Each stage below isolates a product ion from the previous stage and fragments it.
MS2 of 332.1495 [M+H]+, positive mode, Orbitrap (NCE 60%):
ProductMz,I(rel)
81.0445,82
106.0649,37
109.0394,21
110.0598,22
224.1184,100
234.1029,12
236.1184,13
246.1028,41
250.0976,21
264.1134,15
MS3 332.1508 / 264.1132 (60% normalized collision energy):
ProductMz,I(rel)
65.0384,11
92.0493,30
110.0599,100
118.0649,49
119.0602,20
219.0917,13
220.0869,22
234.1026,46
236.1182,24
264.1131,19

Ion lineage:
C19H18N5O+, minus C3H4N2 gives C16H14N3O+
Deduce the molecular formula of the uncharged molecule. C19H17N5O
Identify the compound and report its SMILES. Cc1cccn2cc(-c3ccccc3NC(=O)Cn3cccn3)nc12
